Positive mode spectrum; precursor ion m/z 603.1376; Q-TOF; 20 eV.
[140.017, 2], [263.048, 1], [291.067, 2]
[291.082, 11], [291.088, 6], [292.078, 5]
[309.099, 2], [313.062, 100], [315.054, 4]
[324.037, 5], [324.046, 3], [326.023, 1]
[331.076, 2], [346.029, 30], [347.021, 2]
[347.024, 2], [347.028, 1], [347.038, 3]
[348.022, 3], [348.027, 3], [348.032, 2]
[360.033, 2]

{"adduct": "[2M+Na]+", "neutral_mass": "290.0725", "formula": "C14H14N2O3S", "precursor_ion": "C28H28N4NaO6S2+", "rdbe": "9", "smiles": "c1cccnc1C(=O)Nc1cc(C)c(C(=O)OCC)s1", "name": "ethyl 3-methyl-5-(pyridine-2-amido)thiophene-2-carboxylate"}
